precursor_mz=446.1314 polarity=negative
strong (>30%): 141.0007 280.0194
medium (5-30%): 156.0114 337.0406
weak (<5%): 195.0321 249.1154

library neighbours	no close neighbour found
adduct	[M-H]-
candidate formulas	C19H29NO7S2 (+0.3 ppm), C21H18FN9S (-0.7 ppm), C22H26ClN3O3S (+0.8 ppm), C16H27F2NO9S (+2.7 ppm), C31H17N3O (+3.4 ppm); 121 CHNOPSFCl formulas within 5 ppm
formula	C22H26ClN3O3S
precursor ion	C22H25ClN3O3S-
class	Sulfanilides
smiles	Cc1cc(Cl)ccc1N(CC(=O)NN=C1CCCCCC1)S(=O)(=O)c1ccccc1
instrument	Orbitrap ID-X
collision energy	NCE 30%
